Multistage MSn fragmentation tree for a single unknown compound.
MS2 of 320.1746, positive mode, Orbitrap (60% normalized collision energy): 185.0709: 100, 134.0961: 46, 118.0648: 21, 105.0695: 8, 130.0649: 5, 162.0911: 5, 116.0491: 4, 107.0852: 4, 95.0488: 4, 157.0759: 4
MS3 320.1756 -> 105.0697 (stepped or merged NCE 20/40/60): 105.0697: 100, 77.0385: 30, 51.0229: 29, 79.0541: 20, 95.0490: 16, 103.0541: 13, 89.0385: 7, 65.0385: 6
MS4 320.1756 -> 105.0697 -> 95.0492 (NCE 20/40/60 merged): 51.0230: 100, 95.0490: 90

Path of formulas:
C20H22N3O+ -(C12H13N3O)-> C8H9+
Q: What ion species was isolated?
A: [M+H]+
Q: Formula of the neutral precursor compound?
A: C20H21N3O
Q: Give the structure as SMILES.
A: Cc1ccc(N(C)C(=O)c2cnn(-c3ccccc3)c2C)c(C)c1
